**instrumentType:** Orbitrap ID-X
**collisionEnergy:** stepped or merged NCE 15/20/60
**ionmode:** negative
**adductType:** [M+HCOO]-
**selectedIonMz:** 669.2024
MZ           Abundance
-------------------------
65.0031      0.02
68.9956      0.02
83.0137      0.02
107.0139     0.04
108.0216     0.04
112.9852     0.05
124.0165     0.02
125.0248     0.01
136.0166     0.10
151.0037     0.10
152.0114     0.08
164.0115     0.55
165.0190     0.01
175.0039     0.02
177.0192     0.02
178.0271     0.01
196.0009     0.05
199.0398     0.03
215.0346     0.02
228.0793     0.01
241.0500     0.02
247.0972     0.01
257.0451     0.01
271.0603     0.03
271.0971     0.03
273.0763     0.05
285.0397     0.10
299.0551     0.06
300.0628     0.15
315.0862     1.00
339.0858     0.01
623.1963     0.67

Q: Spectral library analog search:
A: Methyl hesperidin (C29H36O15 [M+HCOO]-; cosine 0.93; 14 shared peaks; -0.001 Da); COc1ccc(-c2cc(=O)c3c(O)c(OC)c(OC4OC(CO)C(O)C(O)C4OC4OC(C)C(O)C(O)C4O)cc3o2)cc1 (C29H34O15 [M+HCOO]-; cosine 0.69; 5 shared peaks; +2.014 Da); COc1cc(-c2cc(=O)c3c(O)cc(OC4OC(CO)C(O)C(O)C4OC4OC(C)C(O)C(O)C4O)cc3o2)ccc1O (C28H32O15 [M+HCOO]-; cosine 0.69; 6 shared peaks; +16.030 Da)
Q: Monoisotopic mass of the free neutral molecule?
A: 624.2054
Q: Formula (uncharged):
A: C29H36O15
Q: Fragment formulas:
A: 623.1963 C29H35O15-; 315.0862 C17H15O6-; 300.0628 C16H12O6-; 164.0115 C8H4O4-; 136.0166 C7H4O3-
Q: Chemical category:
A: Phenylpropanoids and polyketides > Flavonoids > Flavonoid glycosides
Q: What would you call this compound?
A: Hesperidin methylchalcone
Q: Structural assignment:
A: C(=O)(C=Cc1ccc(OC)c(O)c1)c1c(O)cc(OC2OC(COC3OC(C)C(O)C(O)C3O)C(O)C(O)C2O)cc1OC
